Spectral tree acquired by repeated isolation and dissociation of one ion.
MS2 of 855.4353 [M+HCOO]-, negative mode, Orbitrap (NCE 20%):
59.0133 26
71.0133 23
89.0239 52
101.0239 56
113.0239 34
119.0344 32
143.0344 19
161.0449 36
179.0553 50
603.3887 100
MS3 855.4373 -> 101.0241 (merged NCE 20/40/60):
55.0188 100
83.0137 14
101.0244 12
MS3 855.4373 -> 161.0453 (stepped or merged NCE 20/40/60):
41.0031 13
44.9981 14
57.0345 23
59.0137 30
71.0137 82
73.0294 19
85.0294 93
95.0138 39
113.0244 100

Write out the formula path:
C43H67O17- -(C39H62O14)-> C4H5O3-
C43H67O17- -(C37H58O12)-> C6H9O5-
{"formula": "C42H66O15", "np_class": "Terpenoids; Triterpenoids", "smiles": "C(=O)(O)C12CCC3(C(=O)OC4OC(CO)C(O)C(O)C4O)CCC(C)C(C)C3C1=CCC1C3(C)CCC(OC4OC(CO)C(O)C(O)C4O)C(C)(C)C3CCC12C", "main_family": "Rubiaceae"}
